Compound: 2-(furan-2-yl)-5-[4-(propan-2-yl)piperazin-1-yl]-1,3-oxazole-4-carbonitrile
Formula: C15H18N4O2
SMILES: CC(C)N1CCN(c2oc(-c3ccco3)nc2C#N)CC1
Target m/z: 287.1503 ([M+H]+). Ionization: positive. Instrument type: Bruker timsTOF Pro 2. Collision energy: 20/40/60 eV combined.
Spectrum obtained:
+++ (above 30% of base peak) | 245.1044 [C12H13N4O2+], 287.1510 [C15H19N4O2+]
++ (5-30%) | 85.0773 [C4H9N2+], 131.0250 [C7H3N2O+], 149.0832 [C7H9N4+]
+ (below 5%) | 95.0139, 113.0719, 134.0624, 159.0195 [C8H3N2O2+], 161.0357 [C8H5N2O2+], 190.0622 [C9H8N3O2+], 202.0638, 217.1087 [C11H13N4O+], 218.0930 [C11H12N3O2+], 244.0964 [C12H12N4O2+]
Collision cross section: 172.4
